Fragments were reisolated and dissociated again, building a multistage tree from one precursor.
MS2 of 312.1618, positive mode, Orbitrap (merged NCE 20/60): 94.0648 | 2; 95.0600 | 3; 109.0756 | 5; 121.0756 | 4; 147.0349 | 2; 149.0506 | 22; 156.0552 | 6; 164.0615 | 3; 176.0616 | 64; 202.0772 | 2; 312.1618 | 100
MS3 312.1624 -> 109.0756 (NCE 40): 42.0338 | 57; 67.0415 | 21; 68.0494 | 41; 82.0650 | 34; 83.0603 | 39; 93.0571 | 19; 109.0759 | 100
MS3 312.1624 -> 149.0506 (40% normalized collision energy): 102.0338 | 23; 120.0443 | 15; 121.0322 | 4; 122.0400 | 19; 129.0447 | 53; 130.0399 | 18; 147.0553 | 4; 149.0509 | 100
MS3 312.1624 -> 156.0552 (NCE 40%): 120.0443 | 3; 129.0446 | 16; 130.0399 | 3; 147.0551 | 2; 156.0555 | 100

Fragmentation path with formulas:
C17H19FN5+ -(C11H10FN3)-> C6H9N2+
C17H19FN5+ -(C9H13N3)-> C8H6FN2+
C17H19FN5+ -(C8H13FN2)-> C9H6N3+
adduct: [M+H]+
formula: C17H18FN5
smiles: Cc1[nH]ncc1C1CCN(c2ncnc3c(F)cccc23)CC1
